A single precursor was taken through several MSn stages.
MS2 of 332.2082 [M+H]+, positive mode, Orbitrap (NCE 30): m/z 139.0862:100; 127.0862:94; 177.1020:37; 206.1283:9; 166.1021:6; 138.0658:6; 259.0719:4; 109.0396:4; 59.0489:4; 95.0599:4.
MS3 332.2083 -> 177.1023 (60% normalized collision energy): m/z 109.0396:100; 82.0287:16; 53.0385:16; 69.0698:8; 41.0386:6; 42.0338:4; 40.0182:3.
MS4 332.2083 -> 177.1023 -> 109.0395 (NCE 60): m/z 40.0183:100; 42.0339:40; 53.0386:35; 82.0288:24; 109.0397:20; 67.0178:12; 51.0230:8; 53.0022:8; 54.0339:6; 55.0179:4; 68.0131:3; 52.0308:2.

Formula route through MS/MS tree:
C17H26N5O2+ -(C7H13N3O)-> C10H13N2O+ -(C5H8)-> C5H5N2O+
formula	C17H25N5O2
smiles	C(NC(=O)c1cnn(C2CCCC2)c1C)c1cnn(CCOC)c1
